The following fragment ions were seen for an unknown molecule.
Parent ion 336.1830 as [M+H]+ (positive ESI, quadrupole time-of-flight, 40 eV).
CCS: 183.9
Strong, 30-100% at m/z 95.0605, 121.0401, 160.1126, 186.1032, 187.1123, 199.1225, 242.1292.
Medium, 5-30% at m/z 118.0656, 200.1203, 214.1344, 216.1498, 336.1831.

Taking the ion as [M+H]+, the neutral mass is 336.1830 - 1.0073 = 335.1757 Da.
10 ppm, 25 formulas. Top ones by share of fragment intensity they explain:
C16H22FN5O2 -0.1 ppm, 100%
C17H26N3O2P -1.6 ppm, 100%
C18H26ClN3O -2.1 ppm, 86%
C19H21N5O +3.3 ppm, 100%
C16H25N5OS -6.7 ppm, 100%
Result: C19H21N5O (+3.3 ppm, RDBE 12). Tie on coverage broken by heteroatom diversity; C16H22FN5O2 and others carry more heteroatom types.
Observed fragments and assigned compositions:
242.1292 C14H16N3O+, loss of C5H6N2
199.1225 C13H15N2+, loss of C6H7N3O
186.1032 C11H12N3+, loss of C8H10N2O
121.0401 C6H5N2O+, loss of C13H17N3
95.0605 C5H7N2+, loss of C14H15N3O
Substructure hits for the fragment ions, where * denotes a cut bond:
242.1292 *C(=O)Nc1cnn(-c2ccccc2C)c1CCC
199.1225 *c1cnn(-c2ccccc2C)c1CCC
186.1032 *Cc1c(N*)cnn1-c1ccccc1C
121.0401 *C(=O)c1ccnnc1C
The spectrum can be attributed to 3-methyl-N-[1-(2-methylphenyl)-5-propyl-1H-pyrazol-4-yl]pyridazine-4-carboxamide, C19H21N5O, n1nccc(C(=O)Nc2cnn(-c3ccccc3C)c2CCC)c1C.
